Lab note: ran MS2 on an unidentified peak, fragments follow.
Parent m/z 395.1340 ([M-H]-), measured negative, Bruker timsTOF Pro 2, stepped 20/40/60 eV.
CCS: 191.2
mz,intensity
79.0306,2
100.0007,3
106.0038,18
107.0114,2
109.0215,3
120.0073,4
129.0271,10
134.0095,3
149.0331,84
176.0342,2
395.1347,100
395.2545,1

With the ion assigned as [M-H]-, the free molecule has mass 395.1340 + 1.0073 = 396.1413.
Within 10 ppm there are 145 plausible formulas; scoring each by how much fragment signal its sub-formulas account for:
C13H25FN6O3S2 -0.2 ppm, 100%
C18H19F3N4O3 +0.9 ppm, 100%
C13H17FN10O4 -1.4 ppm, 100%
C16H21F5N4S +1.4 ppm, 100%
C15H20F4N4O4 -2.0 ppm, 100%
Both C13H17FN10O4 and C18H19F3N4O3 rationalize the MS/MS pattern to the same extent, and the correct formula is C18H19F3N4O3 (+0.9 ppm, RDBE 10).
Interpretation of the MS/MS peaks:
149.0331 C5H4F3N2-, loss of C13H14N2O3
129.0271 C5H3F2N2-, loss of C13H15FN2O3
120.0073 C4HF3N-, loss of C14H17N3O3
Fragment-to-structure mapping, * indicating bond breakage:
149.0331 *c1cnn(C)c1C(F)(F)F
Conclusion: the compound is Cc1ccc(NC(=O)c2cnn(C)c2C(F)(F)F)cc1C(=O)N1CCOCC1, formula C18H19F3N4O3.
